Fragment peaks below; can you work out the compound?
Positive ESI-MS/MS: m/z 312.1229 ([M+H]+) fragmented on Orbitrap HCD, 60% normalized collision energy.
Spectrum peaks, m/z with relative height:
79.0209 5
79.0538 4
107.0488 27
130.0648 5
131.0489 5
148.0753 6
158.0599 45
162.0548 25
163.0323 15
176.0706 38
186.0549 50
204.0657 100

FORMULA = C18H17NO4
SMILES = CC(=O)Oc1ccc(N2C(=O)C3C4C=CC(C4)C3C2=O)c(C)c1
